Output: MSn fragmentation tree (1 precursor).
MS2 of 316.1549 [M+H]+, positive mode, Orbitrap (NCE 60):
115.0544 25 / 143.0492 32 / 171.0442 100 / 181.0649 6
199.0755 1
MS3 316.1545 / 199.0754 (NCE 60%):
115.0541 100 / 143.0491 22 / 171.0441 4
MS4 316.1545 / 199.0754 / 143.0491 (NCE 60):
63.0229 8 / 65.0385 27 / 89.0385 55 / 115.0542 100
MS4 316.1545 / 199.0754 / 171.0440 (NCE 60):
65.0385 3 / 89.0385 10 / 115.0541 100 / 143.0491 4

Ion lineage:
C18H22NO4+, minus C5H11NO2 gives C13H11O2+, minus C3H4O gives C10H7O+
C18H22NO4+, minus C5H11NO2 gives C13H11O2+, minus C2H4 gives C11H7O2+
Formula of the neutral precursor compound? C18H21NO4
What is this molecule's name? (3R,5S)-1-(2-ethoxynaphthalene-1-carbonyl)piperidine-3,5-diol
SMILES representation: CCOc1ccc2ccccc2c1C(=O)N1CC(O)CC(O)C1
